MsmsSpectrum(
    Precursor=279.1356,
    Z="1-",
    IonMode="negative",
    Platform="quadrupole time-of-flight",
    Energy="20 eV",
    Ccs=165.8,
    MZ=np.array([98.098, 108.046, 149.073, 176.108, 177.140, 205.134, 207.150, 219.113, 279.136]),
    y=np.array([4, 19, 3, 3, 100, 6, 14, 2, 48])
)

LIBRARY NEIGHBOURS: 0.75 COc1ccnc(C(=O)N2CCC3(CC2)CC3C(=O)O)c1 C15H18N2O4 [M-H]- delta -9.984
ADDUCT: [M-H]-
CANDIDATE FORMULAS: C14H20N2O4 (+2.0 ppm), C8H21N6O3P (+5.7 ppm), C15H21FN2S (+6.9 ppm); 18 CHNOPSFCl formulas within 10 ppm
FORMULA: C14H20N2O4
FRAGMENTS: 207.150 C12H19N2O-, 205.134 C12H17N2O-, 177.140 C11H17N2-, 108.046 C6H6NO-, 98.098 C6H12N-
SMILES: COc1ccnc(C(=O)N(C)C(CC(C)C)C(=O)O)c1
